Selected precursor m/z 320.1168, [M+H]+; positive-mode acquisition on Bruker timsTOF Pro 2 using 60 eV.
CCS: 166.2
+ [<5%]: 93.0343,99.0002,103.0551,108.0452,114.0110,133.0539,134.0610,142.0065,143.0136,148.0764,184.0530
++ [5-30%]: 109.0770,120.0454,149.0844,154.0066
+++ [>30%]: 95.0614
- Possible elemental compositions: C13H21NO6S (+1.8 ppm), C10H22FNO7S (-1.8 ppm), C16H18ClN3O2 (+2.4 ppm), C8H23Cl2N7S (-5.5 ppm); 54 CHNOPSFCl formulas within 10 ppm
- Proposed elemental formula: C16H18ClN3O2
- Output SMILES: CC1CN(C(=O)CCc2cnn(C)c2)c2cccc(Cl)c2O1
